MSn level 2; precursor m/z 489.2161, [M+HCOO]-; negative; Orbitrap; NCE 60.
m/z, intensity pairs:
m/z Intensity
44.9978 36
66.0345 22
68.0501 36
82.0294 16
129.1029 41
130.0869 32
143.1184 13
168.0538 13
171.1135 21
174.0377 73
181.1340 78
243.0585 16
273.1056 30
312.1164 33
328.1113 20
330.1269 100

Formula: C23H32N4O3S
Structure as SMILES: Cc1ncsc1-c1ccc(C(C)NC(=O)C2CC(O)CN2C(=O)C(N)C(C)(C)C)cc1
Name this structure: E3 ligase Ligand 1A
